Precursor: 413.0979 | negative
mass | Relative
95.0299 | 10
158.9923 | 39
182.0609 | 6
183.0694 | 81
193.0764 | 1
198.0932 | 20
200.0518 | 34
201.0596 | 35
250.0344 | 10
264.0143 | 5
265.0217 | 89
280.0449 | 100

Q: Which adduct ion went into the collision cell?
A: [M-H]-
Q: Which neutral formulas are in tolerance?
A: C21H19FN2O4S (+0.5 ppm), C29H15FO2 (-1.0 ppm), C12H26F3N2O4PS2 (+6.8 ppm), C14H26Cl2F2O7 (+6.8 ppm); 237 CHNOPSFCl formulas within 10 ppm
Q: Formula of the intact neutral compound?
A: C21H19FN2O4S
Q: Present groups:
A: amide; methoxy; aniline nitrogen; sulfonamide; benzene ring; aryl fluoride
Q: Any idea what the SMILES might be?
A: COc1ccccc1N(CC(=O)Nc1ccccc1)S(=O)(=O)c1ccc(F)cc1
Q: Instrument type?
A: Bruker timsTOF Pro 2
Q: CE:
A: 40 eV
Q: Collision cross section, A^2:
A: 198.4
